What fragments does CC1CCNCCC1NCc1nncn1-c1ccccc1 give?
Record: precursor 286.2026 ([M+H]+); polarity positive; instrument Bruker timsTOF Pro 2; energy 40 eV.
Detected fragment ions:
70.0663		2
82.0665		3
83.0743		5
83.0864		7
95.0738		2
96.0813		5
98.0973		100
110.0974		64
112.1130		75
141.1399		7
146.0720		67
